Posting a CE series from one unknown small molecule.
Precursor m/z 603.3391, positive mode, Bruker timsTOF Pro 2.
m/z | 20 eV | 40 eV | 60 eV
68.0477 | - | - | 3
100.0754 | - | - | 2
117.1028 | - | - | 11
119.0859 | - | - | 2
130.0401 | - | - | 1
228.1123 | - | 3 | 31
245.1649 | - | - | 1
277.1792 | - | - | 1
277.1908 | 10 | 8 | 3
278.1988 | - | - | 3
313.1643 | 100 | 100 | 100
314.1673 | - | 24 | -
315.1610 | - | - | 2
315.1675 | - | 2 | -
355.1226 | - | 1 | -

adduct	[2M+Na]+
fragments	313.1643 C15H22N4NaO2+
formula	C15H22N4O2
smiles	C=CCNC(=O)C1(NC(=O)c2cc(C)n[nH]2)CCCCC1
